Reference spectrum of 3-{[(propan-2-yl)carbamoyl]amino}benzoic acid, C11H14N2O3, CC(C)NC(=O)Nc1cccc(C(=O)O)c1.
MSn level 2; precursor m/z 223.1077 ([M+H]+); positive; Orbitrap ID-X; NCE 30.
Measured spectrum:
43.0543 <3> C3H7+
60.0807 <9> C3H10N+
94.0651 <100> C6H8N+
95.0491 <2> C6H7O+
120.0444 <11> C7H6NO+
136.0396 <2> C7H6NO2+
138.0550 <51> C7H8NO2+
146.0237 <56> C8H4NO2+
163.0503 <39> C8H7N2O2+
164.0341 <2> C8H6NO3+
181.0610 <2> C8H9N2O3+
205.0972 <18> C11H13N2O2+
223.1078 <4> C11H15N2O3+
